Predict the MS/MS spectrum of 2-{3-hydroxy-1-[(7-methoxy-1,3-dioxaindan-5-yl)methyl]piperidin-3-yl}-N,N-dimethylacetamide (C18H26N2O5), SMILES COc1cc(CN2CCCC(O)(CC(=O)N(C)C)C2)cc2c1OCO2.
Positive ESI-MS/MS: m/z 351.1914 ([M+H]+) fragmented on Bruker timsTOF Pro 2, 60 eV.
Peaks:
77.0388 39
79.0543 12
92.0259 9
94.0415 6
107.0495 2
109.0650 2
120.0211 21
122.0367 9
135.0447 5
150.0318 4
165.0555 100
Ion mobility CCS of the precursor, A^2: 184.3
